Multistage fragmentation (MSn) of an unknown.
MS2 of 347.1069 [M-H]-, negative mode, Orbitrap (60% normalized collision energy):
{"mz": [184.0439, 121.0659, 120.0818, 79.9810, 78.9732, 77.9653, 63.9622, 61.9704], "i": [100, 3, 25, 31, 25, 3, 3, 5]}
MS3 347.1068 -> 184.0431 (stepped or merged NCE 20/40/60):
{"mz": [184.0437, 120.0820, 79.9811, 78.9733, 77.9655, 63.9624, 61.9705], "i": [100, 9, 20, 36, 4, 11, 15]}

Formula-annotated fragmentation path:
C17H19N2O4S- -(C9H9NO2)-> C8H10NO2S-
Formula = C17H20N2O4S
Smiles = Cc1ccc(C)c(S(=O)(=O)NCC(Cc2ccccn2)C(=O)O)c1
